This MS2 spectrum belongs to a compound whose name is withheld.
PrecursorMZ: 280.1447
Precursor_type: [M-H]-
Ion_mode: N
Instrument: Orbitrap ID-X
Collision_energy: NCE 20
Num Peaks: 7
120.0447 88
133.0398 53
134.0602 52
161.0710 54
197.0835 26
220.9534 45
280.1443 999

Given [M-H]-, one obtains M = 280.1447 + 1.0073 = 281.1520 Da.
There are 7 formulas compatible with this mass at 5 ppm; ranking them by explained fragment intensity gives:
C17H19N3O -3.0 ppm, 86%
C7H17F2N9O -1.6 ppm, 42%
C9H21ClFN7 -4.0 ppm, 8%
The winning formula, C17H19N3O, shows a -3.0 ppm deviation and RDBE 10.
Interpretation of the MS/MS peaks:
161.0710 C9H9N2O-, loss of C8H9N
120.0447 C7H6NO-, loss of C10H12N2
Fragment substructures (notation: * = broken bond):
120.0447 *CN(*)c1cccc(O)c1
So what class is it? Organic nitrogen compounds > Organonitrogen compounds > Amines
Top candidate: phentolamine, C17H19N3O, SMILES N1=C(CN(c2ccc(C)cc2)c2cccc(O)c2)NCC1
